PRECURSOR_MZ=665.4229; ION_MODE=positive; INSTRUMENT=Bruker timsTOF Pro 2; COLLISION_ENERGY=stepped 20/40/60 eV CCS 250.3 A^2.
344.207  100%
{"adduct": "[2M+Na]+", "neutral_mass": "321.2165", "formula": "C16H27N5O2", "precursor_ion": "C32H54N10NaO4+", "rdbe": "6"}
